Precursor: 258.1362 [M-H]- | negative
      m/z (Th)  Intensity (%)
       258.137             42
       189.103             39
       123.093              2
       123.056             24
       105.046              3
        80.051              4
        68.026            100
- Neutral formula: C13H17N5O
- Functional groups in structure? amide; pyrrolidine
- Annotated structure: Cc1cc[nH]c1C(=O)N1CCCC1Cn1ccnn1
- MS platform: Bruker timsTOF Pro 2
- CE: stepped 20/40/60 eV
- Collision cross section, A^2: 158.7
